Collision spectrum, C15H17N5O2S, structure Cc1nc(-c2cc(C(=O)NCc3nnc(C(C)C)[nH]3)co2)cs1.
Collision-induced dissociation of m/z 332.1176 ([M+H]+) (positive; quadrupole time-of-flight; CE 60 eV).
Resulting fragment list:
192.0116	7	C9H6NO2S+
166.0130	2
164.0172	37	C8H6NOS+
138.0172	4
136.0221	91	C7H6NS+
122.9903	11
109.0108	5
94.9953	100
92.0498	4
79.0178	4	C5H3O+
68.9793	3	C3HS+
